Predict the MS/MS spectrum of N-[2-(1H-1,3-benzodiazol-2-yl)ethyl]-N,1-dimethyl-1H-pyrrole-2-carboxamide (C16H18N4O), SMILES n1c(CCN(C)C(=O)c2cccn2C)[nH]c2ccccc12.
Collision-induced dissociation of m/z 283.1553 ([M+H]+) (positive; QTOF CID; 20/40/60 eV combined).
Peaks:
• 80.0505 (5) (C5H6N+)
• 92.0505 (7) (C6H6N+)
• 108.0454 (69) (C6H6NO+)
• 145.0770 (100) (C9H9N2+)
• 202.0984 (11) (C11H12N3O+)
• 240.1138 (3)
• 283.1558 (24) (C16H19N4O+)
